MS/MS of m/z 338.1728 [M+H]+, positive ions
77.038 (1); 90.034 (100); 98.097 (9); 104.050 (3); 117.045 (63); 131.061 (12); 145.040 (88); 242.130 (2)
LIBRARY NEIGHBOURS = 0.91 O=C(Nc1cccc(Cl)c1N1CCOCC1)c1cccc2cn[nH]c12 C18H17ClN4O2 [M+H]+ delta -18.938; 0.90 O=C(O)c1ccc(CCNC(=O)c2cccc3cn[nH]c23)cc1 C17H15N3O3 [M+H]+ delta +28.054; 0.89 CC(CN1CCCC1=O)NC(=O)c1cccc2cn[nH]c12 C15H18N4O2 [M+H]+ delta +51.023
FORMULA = C17H19N7O
FRAGMENTS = 145.040 C8H5N2O+, 131.061 C8H7N2+, 117.045 C7H5N2+, 98.097 C6H12N+, 90.034 C6H4N+
RDBE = 12
GROUPS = amide, benzene ring, piperidine, pyrazole
SMILES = O=C(c1ccc(-n2cnnn2)cc1)N1CCCCC1Cn1cccn1
INSTRUMENT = Bruker timsTOF Pro 2
COLLISION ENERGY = 60 eV
CCS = 186.0
